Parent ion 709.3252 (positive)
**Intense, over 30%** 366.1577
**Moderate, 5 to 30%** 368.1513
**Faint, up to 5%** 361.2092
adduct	[2M+Na]+
neutral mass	343.1678
formula	C14H25N5O3S
instrument	Bruker timsTOF Pro 2
collision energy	20 eV
ccs	264.8
